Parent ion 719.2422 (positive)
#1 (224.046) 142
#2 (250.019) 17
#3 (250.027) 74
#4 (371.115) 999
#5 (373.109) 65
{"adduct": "[2M+Na]+", "neutral_mass": "348.1256", "formula": "C16H20N4O3S", "groups": "ester; methoxy; urea; benzene ring", "name": "methyl 4-(5-{[(1-phenylethyl)carbamoyl]amino}-1,3,4-thiadiazol-2-yl)butanoate", "smiles": "COC(=O)CCCc1nnc(NC(=O)NC(C)c2ccccc2)s1", "instrument": "Bruker timsTOF Pro 2", "collision_energy": "40 eV", "ccs": "249.6"}
